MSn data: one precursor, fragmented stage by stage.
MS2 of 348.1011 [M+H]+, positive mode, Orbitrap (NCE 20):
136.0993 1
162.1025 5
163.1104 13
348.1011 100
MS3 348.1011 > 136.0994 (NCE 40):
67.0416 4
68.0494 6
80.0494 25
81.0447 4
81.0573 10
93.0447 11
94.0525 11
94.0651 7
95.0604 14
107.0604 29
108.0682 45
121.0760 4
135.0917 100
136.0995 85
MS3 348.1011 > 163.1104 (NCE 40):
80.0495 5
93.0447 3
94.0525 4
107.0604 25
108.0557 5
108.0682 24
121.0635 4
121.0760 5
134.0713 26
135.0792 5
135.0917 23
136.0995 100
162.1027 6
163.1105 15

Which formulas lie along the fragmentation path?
C16H18N3O4S+ -(C8H6NO4S)-> C8H12N2+
C16H18N3O4S+ -(C7H5O4S)-> C9H13N3+
{"formula": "C16H17N3O4S", "name": "N-[6-(pyrrolidin-1-yl)pyridin-3-yl]-1,3-dioxaindane-4-sulfonamide", "smiles": "O=S(=O)(Nc1ccc(N2CCCC2)nc1)c1cccc2c1OCO2"}
